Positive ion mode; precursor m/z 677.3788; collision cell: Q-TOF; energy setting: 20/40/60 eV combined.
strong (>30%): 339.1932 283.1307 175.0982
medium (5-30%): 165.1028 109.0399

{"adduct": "[2M+H]+", "neutral_mass": "338.1855", "formula": "C18H22N6O", "smiles": "Cc1cc(C(=O)Nc2cccc(-c3ncn(C)n3)c2)nn1C(C)(C)C"}
